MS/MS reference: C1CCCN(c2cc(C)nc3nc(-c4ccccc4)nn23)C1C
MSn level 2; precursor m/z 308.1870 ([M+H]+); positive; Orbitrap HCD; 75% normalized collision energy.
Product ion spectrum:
#1 55.0543:100 C4H7+
#2 67.0291:61
#3 83.0604:15
#4 108.0557:58
#5 119.0604:17
#6 144.0558:37
#7 184.0873:19
#8 185.0824:44 C10H9N4+
#9 209.0826:22 C12H9N4+
#10 224.0937:24 C12H10N5+
#11 226.1092:59 C12H12N5+
#12 238.1091:20 C13H12N5+
